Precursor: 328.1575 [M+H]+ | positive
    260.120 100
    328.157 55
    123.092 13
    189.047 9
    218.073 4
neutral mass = 327.1495
candidate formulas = C17H18FN5O (+2.1 ppm), C12H24F2N3O3P (-6.5 ppm), C15H28Cl2FNO (-9.1 ppm), C19H21NO4 (+9.7 ppm); 35 CHNOPSFCl formulas within 10 ppm
formula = C17H18FN5O
fragments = 260.120 C14H15FN3O+; 218.073 C11H9FN3O+; 189.047 C10H6FN2O+
smiles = CC(CNC(=O)c1ccn(-c2ccc(F)cc2)n1)Cn1cccn1
instrument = Bruker timsTOF Pro 2
collision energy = 20 eV
ccs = 180.0
